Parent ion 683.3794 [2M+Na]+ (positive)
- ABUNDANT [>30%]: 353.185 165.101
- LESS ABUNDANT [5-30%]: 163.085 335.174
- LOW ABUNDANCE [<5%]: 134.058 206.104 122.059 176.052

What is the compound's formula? C19H26N2O3
Substructure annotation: amide; benzene ring; pyrrolidine
Proposed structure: CN(C)C(=O)C1CCCN1C(=O)COc1ccc2c(c1)CCCC2
What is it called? N,N-dimethyl-1-[2-(5,6,7,8-tetrahydronaphthalen-2-yloxy)acetyl]pyrrolidine-2-carboxamide
Instrument: Bruker timsTOF Pro 2
Collision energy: 60 eV
Collision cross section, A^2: 256.2
